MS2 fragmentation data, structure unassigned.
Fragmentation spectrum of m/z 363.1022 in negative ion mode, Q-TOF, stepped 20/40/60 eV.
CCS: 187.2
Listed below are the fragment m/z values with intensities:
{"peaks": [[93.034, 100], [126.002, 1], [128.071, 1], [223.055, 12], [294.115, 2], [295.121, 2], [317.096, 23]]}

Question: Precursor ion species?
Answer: [M+HCOO]-
Question: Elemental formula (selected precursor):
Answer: C17H19N2O5S-
Question: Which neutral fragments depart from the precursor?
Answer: CH2O2 (formic acid from the adduct) to 317.096
Question: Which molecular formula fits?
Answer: C16H18N2O3S
Question: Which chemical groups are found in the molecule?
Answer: amide, benzene ring, thiophene
Question: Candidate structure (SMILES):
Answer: CCC(COc1ccccc1)NC(=O)c1cc(C(N)=O)cs1
